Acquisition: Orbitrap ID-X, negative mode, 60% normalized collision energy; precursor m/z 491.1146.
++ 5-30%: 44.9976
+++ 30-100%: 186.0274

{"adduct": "[M+HCOO]-", "candidate_formulas": "C22H15F5N4O (-0.5 ppm), C19H22ClF3N4OS (+2.0 ppm), C14H22N8O5S2 (+2.1 ppm); 155 CHNOPSFCl formulas within 5 ppm", "formula": "C22H15F5N4O", "precursor_ion": "C23H16F5N4O3-", "groups": "amide; benzene ring; pyridine; imidazole; trifluoromethyl; aryl fluoride", "name": "N-[(2,4-DIFLUOROPHENYL)METHYL]-4-{[2-(TRIFLUOROMETHYL)-3H-IMIDAZO[4,5-B]PYRIDIN-3-YL]METHYL}BENZAMIDE", "smiles": "O=C(NCc1ccc(F)cc1F)c1ccc(Cn2c(C(F)(F)F)nc3cccnc32)cc1"}
